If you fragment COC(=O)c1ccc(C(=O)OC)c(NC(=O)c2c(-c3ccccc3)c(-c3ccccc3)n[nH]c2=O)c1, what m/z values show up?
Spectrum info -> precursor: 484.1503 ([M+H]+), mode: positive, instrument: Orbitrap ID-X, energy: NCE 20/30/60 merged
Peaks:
strong (>30%): 275.0814 293.0919 452.1242
medium (5-30%): 191.0857 247.0865 95.0490 204.0809 248.0706 200.0343 201.0700 181.0398
weak (<5%): 220.0759 319.0998 257.0709 190.0499 229.0760 182.0238 218.0730 93.0572 77.0385
